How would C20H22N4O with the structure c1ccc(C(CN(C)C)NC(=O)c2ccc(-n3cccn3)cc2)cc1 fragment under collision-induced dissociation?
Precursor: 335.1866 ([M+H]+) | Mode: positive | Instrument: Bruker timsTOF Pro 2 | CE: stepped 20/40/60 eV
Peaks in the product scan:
Tall (30-100%): 171.0558, 290.1297
Medium (5-30%): 103.0546, 116.0498, 117.0472, 133.0889, 142.0529, 143.0608, 148.1125, 335.1878
Short (0-5%): 77.0389, 89.0389, 91.0544, 105.0701, 115.0546, 132.0809, 170.0716
Ion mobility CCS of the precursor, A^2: 189.8
